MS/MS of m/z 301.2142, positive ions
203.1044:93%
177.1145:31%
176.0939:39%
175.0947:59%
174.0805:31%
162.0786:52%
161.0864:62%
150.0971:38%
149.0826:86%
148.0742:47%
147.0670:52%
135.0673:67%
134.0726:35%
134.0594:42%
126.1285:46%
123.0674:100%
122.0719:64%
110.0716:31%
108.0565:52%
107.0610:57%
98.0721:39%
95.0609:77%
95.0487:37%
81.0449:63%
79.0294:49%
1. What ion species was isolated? [M+H]+
2. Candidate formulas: C16H24N6 (+2.3 ppm), C15H28F4O (-2.3 ppm), C10H26F2N6O2 (-5.4 ppm), C15H28N2O4 (+6.7 ppm); 9 CHNOPSFCl formulas within 10 ppm
3. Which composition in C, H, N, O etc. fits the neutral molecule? C16H24N6
4. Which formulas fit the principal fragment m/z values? 203.1044 C9H11N6+, 162.0786 C7H8N5+, 126.1285 C8H16N+, 122.0719 C6H8N3+, 108.0565 C5H6N3+, 98.0721 C4H8N3+, 81.0449 C4H5N2+, 79.0294 C4H3N2+
5. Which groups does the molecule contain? piperidine, pyrazole, pyrimidine
6. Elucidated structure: Cc1cc(N)n(-c2cc(N3CCC(C(C)C)CC3)ncn2)n1
7. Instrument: Bruker timsTOF Pro 2
8. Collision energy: 60 eV
9. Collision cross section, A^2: 178.3
